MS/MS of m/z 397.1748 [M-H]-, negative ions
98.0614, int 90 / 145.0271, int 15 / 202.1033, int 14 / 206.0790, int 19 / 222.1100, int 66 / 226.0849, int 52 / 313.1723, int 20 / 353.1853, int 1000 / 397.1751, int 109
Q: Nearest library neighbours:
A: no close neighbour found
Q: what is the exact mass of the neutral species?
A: 398.1817
Q: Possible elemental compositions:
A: C20H25F3N2O3 (+0.9 ppm), C16H32FN2O4PS (+4.1 ppm), C17H26N4O7 (+4.8 ppm), C23H30N2S2 (-7.4 ppm); 99 CHNOPSFCl formulas within 10 ppm
Q: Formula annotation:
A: C20H25F3N2O3
Q: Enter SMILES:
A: N1(C)CCCC(CNC(=O)C2(C(=O)O)CCC2)C1c1ccc(C(F)(F)F)cc1
Q: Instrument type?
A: Bruker timsTOF Pro 2
Q: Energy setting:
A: 20/40/60 eV combined
Q: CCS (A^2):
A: 194.8
